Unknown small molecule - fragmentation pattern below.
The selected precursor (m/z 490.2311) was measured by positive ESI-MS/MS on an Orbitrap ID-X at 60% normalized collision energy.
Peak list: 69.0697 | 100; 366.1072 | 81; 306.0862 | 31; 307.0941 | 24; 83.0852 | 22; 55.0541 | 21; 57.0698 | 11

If [M+H]+ is correct, the neutral compound is 490.2311 - 1.0073 = 489.2238 Da.
Accurate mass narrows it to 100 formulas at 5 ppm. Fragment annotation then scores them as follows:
C26H30F3N3O3 -0.2 ppm, 100%
C24H27N9O3 +0.3 ppm, 100%
C21H36N3O8P -0.4 ppm, 100%
C22H29F2N9S +0.7 ppm, 100%
C19H39NO11S -1.1 ppm, 100%
The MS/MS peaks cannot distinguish C26H30F3N3O3 from C24H27N9O3. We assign C26H30F3N3O3 (-0.2 ppm error, RDBE 12).
Assign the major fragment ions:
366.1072 C17H15F3N3O3+, loss of C9H16
306.0862 C17H12N3O3+, loss of C9H19F3
83.0852 C6H11+, loss of C20H20F3N3O3
69.0697 C5H9+, loss of C21H22F3N3O3
55.0541 C4H7+, loss of C22H24F3N3O3
Cleavage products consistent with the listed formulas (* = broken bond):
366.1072 *n1c(Nc2ccc(OC(F)(F)F)cc2)nc2cc(CCC(=O)O)ccc21
83.0852 *C(C)CC(*)(C)C
69.0697 *CC(C)(C)C*
Formula C26H30F3N3O3 - structure CC1CC(n2c(Nc3ccc(OC(F)(F)F)cc3)nc3cc(CCC(=O)O)ccc32)CC(C)(C)C1.
